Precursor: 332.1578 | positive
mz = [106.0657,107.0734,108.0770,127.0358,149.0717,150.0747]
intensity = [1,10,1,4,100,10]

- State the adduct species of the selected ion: [M+H]+
- Which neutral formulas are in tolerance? C16H24F2NO2P (-2.3 ppm), C18H19F2N3O (+2.7 ppm), C12H22ClN7O2 (-5.5 ppm), C13H25F3NO3P (-5.7 ppm), C13H19F6N3 (+6.7 ppm); 41 CHNOPSFCl formulas within 10 ppm
- Give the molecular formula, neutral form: C18H19F2N3O
- Key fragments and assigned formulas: 149.0717 C8H9N2O+; 127.0358 C7H5F2+; 107.0734 C7H9N+
- Which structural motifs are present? urea, benzene ring, pyridine, aryl fluoride
- Candidate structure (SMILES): Cc1ccc(CNC(=O)N(Cc2ccc(F)cc2F)C2CC2)cn1
- Compound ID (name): 1-cyclopropyl-1-[(2,4-difluorophenyl)methyl]-3-[(6-methylpyridin-3-yl)methyl]urea
- Instrument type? Bruker timsTOF Pro 2
- Which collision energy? 40 eV
- Collision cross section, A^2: 175.7
